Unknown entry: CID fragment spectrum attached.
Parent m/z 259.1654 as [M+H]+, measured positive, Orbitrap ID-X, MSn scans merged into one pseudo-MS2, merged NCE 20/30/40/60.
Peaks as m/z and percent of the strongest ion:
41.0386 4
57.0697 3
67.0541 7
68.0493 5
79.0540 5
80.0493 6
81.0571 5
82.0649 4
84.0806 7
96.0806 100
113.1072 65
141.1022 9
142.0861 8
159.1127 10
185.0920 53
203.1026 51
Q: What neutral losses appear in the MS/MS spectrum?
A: C4H8 (butene) to 203.1026; C5H8O2 (a Boc group, as isobutene + CO2) to 159.1127
Q: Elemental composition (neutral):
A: C12H22N2O4
Q: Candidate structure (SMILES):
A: C(N)(C(=O)O)C1CCN(C(=O)OC(C)(C)C)CC1
